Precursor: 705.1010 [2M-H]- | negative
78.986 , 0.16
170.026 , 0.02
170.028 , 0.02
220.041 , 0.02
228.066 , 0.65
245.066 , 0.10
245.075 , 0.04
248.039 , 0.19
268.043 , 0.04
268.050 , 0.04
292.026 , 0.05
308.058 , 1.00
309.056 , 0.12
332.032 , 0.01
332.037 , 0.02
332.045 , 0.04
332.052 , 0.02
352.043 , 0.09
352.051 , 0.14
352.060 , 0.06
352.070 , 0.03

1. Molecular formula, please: C13H14F3NO5S
2. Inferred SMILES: CC(CC(=O)Nc1cc(C(=O)O)cc(S(C)(=O)=O)c1)C(F)(F)F
3. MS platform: Bruker timsTOF Pro 2
4. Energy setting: 60 eV
5. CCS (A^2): 260.1
